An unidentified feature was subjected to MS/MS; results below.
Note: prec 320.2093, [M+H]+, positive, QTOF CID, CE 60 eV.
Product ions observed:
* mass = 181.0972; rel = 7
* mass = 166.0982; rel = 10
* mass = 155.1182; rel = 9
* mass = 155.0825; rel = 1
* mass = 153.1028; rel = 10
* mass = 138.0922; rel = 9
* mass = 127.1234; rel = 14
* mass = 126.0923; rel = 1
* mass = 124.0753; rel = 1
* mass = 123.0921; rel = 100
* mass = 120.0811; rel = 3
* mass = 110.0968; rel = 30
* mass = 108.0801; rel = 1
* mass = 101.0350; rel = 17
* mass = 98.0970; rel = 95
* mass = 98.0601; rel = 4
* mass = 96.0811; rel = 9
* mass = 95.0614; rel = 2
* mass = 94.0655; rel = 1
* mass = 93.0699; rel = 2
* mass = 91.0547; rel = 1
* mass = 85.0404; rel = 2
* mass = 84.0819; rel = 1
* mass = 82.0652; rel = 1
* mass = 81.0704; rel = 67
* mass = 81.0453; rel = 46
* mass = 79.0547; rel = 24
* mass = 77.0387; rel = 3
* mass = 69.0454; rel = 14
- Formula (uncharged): C16H25N5O2
- Propose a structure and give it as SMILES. CC(CNC(=O)N1CC(=O)NC2CCCCC21)Cn1cccn1
- Which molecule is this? N-[2-methyl-3-(1H-pyrazol-1-yl)propyl]-3-oxo-decahydroquinoxaline-1-carboxamide
